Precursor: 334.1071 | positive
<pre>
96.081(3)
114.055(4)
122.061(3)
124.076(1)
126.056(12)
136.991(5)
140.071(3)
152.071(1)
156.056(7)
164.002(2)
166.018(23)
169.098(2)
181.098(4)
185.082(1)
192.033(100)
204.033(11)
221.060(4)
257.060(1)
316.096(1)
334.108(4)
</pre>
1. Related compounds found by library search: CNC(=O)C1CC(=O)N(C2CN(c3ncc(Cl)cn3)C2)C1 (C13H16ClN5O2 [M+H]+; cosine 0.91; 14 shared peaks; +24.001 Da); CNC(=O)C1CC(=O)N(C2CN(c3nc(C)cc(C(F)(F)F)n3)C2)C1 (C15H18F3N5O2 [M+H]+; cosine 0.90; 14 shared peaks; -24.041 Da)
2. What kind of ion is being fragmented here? [M+H]+
3. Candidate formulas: C18H17F2NOS (-0.2 ppm), C15H16ClN5O2 (+1.7 ppm), C8H21ClFN7S2 (+7.8 ppm), C12H26Cl2NO3P (-8.7 ppm); 74 CHNOPSFCl formulas within 10 ppm
4. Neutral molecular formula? C15H16ClN5O2
5. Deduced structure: CNC(=O)C1CC(=O)N(C2CN(c3ncc(C#N)cc3Cl)C2)C1
6. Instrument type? Bruker timsTOF Pro 2
7. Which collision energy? 40 eV
8. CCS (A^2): 170.4
